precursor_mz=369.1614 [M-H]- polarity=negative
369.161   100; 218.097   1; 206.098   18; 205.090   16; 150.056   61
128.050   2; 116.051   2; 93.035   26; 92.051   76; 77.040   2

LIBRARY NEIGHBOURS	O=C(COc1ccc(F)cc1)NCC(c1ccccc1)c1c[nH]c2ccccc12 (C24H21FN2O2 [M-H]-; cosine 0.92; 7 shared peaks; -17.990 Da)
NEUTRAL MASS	370.1681
FORMULA	C24H22N2O2
GROUPS	amide; benzene ring; indole
SMILES	O=C(COc1ccccc1)NCC(c1ccccc1)c1c[nH]c2ccccc12
INSTRUMENT	Bruker timsTOF Pro 2
COLLISION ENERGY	stepped 20/40/60 eV
CCS	190.0
